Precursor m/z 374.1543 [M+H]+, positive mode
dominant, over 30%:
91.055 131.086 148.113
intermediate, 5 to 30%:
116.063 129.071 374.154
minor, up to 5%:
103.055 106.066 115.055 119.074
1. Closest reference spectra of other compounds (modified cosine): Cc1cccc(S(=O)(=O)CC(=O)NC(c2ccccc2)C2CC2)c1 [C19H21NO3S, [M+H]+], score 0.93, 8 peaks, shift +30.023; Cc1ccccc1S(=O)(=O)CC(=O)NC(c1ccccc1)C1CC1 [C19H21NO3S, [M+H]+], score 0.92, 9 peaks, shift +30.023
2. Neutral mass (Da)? 373.1460
3. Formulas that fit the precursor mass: C16H24FN3O4S (-0.4 ppm), C17H28NO4PS (-1.7 ppm), C19H23N3O3S (+2.7 ppm), C14H21F2N7OS (-7.0 ppm), C14H28ClNO8 (-8.9 ppm); 84 CHNOPSFCl formulas within 10 ppm
4. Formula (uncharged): C19H23N3O3S
5. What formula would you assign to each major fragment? 148.113 C10H14N+, 131.086 C10H11+, 129.071 C10H9+, 116.063 C9H8+, 115.055 C9H7+, 106.066 C7H8N+, 103.055 C8H7+, 91.055 C7H7+
6. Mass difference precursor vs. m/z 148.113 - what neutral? C9H10N2O3S
7. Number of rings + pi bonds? 10
8. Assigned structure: NS(=O)(=O)c1ccc(CCNC(=O)NC(c2ccccc2)C2CC2)cc1
9. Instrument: Bruker timsTOF Pro 2
10. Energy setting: stepped 20/40/60 eV
